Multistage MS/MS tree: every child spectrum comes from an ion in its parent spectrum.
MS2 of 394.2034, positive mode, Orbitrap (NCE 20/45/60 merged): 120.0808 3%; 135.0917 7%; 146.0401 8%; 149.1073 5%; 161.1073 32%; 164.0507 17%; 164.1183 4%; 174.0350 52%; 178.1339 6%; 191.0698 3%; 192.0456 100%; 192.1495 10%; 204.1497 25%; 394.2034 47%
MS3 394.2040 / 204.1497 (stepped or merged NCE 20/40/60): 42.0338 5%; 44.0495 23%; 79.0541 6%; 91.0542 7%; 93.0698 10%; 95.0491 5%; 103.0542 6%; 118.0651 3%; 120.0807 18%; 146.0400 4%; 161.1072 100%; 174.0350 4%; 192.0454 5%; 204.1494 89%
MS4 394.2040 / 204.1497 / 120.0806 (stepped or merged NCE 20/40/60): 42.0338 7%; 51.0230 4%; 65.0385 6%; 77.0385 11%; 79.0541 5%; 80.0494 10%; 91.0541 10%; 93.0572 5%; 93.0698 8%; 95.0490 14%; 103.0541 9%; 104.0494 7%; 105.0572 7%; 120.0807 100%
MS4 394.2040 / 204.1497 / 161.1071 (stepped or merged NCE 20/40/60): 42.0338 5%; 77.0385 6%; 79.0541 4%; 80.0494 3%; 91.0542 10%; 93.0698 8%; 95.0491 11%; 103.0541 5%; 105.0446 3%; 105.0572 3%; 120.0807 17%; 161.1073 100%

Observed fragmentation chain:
C22H25FN5O+, minus C10H7FN2O gives C12H18N3+, minus C4H8N2 gives C8H10N+
C22H25FN5O+, minus C10H7FN2O gives C12H18N3+, minus C2H5N gives C10H13N2+
{"adduct": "[M+H]+", "formula": "C22H24FN5O", "smiles": "Cc1nc(C2CCN(C(=O)c3cc(F)cc4cccnc34)CC2)c2n1CCNC2"}
